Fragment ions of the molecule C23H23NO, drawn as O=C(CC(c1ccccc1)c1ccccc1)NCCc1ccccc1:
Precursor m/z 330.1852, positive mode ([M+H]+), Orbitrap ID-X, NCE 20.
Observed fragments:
(330.1855,100)[C23H24NO+] (210.1280,2)[C15H16N+] (167.0855,74)[C13H11+] (148.0756,39)[C9H10NO+] (122.0963,71)[C8H12N+] (105.0698,43)[C8H9+]
